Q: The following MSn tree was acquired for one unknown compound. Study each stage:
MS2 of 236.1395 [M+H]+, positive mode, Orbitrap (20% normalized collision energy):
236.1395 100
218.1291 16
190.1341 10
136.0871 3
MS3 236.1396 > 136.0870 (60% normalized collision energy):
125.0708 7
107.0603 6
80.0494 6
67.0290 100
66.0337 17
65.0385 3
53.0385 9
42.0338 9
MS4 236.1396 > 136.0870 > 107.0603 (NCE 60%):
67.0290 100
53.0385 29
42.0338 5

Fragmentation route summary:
C12H18N3O2+ -(C5H8O2)-> C7H10N3+ -(CH3N)-> C6H7N2+
Q: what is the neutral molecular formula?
C12H17N3O2
Best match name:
1-(4,6-dimethylpyrimidin-2-yl)piperidine-4-carboxylic acid
Proposed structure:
Cc1cc(C)nc(N2CCC(C(=O)O)CC2)n1
